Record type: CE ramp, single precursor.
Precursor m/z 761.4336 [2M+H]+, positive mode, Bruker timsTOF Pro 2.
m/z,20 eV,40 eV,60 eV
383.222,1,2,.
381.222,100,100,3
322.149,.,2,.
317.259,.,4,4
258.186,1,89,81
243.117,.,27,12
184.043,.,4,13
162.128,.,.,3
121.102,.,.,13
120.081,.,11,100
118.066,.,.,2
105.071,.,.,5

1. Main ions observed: 258.186 C17H24NO+, 184.043 C8H10NO2S+, 121.102 C9H13+, 120.081 C8H10N+
2. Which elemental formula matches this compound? C20H32N2O3S
3. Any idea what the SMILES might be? CC(C)NS(=O)(=O)Cc1ccccc1CNC(=O)CCC1CCCCC1
